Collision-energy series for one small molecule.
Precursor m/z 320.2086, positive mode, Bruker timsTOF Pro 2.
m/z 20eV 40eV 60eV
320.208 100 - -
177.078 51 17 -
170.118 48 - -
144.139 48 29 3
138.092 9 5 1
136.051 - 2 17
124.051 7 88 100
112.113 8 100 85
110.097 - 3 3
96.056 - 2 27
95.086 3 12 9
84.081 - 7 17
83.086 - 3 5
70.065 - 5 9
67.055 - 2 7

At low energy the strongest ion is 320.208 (C16H26N5O2+), but at high energy 124.051 (C5H6N3O+) outgrows it.
Ionization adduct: [M+H]+. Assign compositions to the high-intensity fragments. 177.078 C8H9N4O+; 170.118 C9H16NO2+; 144.139 C8H18NO+; 136.051 C6H6N3O+; 124.051 C5H6N3O+; 112.113 C7H14N+; 96.056 C4H6N3+; 95.086 C7H11+. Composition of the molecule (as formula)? C16H25N5O2. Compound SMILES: COCCC1CCN(C(=O)Nc2cc(C)n(CCC#N)n2)CC1.
